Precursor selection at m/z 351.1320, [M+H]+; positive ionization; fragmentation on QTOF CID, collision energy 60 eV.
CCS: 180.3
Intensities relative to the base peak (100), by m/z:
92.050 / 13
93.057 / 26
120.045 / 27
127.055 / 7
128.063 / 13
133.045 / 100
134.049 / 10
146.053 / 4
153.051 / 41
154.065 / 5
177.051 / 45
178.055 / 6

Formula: C18H17F3N2O2
Rdbe: 10
Groups: amide, alcohol, benzene ring, pyridine, pyrrolidine, trifluoromethyl
Smiles: O=C(Cc1ccncc1)N1CC(O)CC1c1ccccc1C(F)(F)F
